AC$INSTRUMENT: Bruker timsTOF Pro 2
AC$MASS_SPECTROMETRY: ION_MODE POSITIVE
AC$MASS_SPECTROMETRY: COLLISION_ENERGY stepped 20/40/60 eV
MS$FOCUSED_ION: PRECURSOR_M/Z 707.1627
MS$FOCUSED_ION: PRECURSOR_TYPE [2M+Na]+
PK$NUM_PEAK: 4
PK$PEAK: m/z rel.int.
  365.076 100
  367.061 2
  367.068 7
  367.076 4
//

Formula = C18H18N2OS2
Fragments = 365.076 C18H18N2NaOS2+
